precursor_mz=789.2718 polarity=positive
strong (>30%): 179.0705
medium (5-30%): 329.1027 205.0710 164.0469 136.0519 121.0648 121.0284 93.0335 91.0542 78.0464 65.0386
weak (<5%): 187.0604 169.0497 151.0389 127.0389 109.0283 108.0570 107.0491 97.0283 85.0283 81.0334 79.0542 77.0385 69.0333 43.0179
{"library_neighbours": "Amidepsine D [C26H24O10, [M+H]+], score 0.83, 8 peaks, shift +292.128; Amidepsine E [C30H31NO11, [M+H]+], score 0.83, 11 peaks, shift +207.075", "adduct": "[M+NH4]+", "formula": "C37H41NO17", "fragments": "205.0710 C8H13O6+, 179.0705 C10H11O3+, 136.0519 C8H8O2+, 121.0284 C7H5O2+, 93.0335 C6H5O+", "class": "Hydrolyzable tannins", "groups": "carboxylic acid, ester, amide, phenol, alcohol, methoxy, glycoside", "smiles": "COc1cc(C)c(C(=O)Oc2cc(C)c(C(=O)Oc3cc(C)c(C(=O)NC(C)C(=O)O)c(O)c3)c(OC3OC(CO)C(O)C(O)C3OC(C)=O)c2)c(OC)c1", "name": "Amidepsine H", "instrument": "Orbitrap ID-X, MSn scans merged into one pseudo-MS2", "collision_energy": "stepped or merged NCE 15/20/40/60"}
